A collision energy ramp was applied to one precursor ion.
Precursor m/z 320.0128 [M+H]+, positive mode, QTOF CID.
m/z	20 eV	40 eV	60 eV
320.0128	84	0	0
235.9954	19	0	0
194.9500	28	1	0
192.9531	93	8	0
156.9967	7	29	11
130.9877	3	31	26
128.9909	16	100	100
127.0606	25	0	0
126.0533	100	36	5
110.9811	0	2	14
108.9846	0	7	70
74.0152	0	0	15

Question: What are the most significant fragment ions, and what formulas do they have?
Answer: 235.9954 C8H8ClFNO2S+; 192.9531 C6H3ClFO2S+; 126.0533 C4H7F3N+; 74.0152 C6H2+
Question: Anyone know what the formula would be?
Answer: C10H10ClF4NO2S
Question: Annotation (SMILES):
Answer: CN(CCC(F)(F)F)S(=O)(=O)c1cc(F)ccc1Cl
